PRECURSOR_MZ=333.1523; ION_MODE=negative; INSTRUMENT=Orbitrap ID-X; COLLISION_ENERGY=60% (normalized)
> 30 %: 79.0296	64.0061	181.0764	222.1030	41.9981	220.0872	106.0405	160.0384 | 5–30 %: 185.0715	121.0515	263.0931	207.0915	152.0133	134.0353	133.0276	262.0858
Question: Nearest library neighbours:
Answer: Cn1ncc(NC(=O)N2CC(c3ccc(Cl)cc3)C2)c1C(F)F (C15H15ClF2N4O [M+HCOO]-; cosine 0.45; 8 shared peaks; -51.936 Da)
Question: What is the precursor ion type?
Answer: [M-H]-
Question: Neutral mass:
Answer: 334.1605
Question: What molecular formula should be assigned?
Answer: C17H20F2N4O
Question: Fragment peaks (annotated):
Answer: 185.0715 C11H9N2O-, 160.0384 C7H4N4O-, 106.0405 C5H4N3-, 79.0296 C4H3N2-, 41.9981 CNO-
Question: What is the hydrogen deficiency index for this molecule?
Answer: 9
Question: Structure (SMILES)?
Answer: Cn1ncc(NC(=O)N2CC(C)(C)C2c2ccccc2)c1C(F)F
